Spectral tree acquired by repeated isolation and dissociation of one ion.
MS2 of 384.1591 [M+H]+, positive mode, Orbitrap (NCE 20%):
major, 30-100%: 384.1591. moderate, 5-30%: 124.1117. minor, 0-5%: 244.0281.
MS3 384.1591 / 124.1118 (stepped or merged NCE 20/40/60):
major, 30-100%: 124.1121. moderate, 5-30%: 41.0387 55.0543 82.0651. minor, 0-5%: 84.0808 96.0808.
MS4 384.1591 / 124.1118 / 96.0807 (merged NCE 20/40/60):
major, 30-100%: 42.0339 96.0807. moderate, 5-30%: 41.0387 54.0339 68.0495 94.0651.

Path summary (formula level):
C17H26N3O5S+, minus C9H12N2O5S gives C8H14N+, minus C2H4 gives C6H10N+
formula: C17H25N3O5S
class: Benzenesulfonamides
smiles: C=CCN1CCCC1CNC(=O)c1cc(S(N)(=O)=O)cc(OC)c1OC
name: Veralipride
